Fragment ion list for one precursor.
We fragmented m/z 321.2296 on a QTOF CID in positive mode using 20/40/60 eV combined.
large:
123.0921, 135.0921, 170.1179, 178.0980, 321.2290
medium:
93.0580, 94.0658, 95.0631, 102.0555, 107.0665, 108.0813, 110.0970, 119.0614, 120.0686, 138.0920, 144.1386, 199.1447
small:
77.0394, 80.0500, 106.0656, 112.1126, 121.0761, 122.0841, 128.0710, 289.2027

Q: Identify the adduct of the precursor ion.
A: [M+H]+
Q: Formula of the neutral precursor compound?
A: C17H28N4O2
Q: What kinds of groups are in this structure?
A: methoxy; urea; pyrazole
Q: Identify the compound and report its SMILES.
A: COCC1CCCCN(C(=O)NCc2c(C3CC3)cnn2C)C1
